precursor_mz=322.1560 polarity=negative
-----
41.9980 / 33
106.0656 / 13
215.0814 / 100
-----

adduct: [M-H]-
candidate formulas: C19H21N3O2 (-0.3 ppm), C13H27Cl2N5 (-3.3 ppm), C12H18FN9O (+4.5 ppm); 14 CHNOPSFCl formulas within 5 ppm
formula: C19H21N3O2
smiles: Cc1ccccc1NC(=O)NCC(O)c1ccc2c(ccn2C)c1
instrument: Orbitrap ID-X
collision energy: NCE 20%
